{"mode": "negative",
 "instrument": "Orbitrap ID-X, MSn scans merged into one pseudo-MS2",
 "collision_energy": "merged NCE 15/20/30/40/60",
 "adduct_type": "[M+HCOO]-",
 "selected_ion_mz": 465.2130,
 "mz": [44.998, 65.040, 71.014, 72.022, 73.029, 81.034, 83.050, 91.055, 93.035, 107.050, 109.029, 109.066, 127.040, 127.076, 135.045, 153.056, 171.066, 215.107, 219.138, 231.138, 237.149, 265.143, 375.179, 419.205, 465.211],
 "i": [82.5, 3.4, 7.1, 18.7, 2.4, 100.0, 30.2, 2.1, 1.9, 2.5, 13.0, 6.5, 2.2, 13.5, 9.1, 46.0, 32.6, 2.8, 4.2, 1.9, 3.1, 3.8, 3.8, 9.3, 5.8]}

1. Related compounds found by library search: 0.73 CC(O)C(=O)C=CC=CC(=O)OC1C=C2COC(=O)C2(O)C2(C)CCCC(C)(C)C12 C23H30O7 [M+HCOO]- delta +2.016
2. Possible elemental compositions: C23H32O7 (0.0 ppm), C21H32ClF3N2O (-1.7 ppm), C18H35F3O5S (-2.2 ppm), C15H30FN8O3P (-3.5 ppm), C13H34Cl2N8O3 (+4.1 ppm); 52 CHNOPSFCl formulas within 5 ppm
3. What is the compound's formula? C23H32O7
4. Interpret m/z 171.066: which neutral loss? C16H22O5
5. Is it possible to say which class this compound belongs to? Organoheterocyclic compounds > Naphthofurans
6. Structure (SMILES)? C12(O)C(=O)OCC1=CC(OC(=O)C=CC=CC(O)C(C)O)C1C(C)(C)CCCC12C
7. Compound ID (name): threo-6'-Hydroxyustusolate C
8. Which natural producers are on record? Aspergillus ustus, Aspergillus insuetus and 1 more
